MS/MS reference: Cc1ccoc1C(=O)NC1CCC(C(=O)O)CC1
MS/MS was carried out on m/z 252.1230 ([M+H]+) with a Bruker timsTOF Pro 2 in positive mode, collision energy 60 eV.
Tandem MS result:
strong (>30%): 109.029 [C6H5O2+]
medium (5-30%): 81.071 [C6H9+] 81.034 [C5H5O+] 79.055 [C6H7+] 77.039 [C6H5+]
